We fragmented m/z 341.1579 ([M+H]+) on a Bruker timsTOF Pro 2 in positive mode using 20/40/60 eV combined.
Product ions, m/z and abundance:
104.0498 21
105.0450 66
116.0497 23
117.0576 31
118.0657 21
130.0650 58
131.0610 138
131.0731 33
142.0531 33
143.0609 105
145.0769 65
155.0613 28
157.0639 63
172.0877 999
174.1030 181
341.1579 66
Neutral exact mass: 340.1511. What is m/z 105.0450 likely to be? C6H5N2+. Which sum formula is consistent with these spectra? C16H19F3N4O. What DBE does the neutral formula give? 8. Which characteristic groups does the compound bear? alcohol; tertiary amine; pyridine; piperidine; pyrazole; trifluoromethyl. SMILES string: c1ccncc1-c1nn(C)cc1CN1CCC(O)(C(F)(F)F)CC1. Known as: 1-{[1-methyl-3-(pyridin-3-yl)-1H-pyrazol-4-yl]methyl}-4-(trifluoromethyl)piperidin-4-ol.
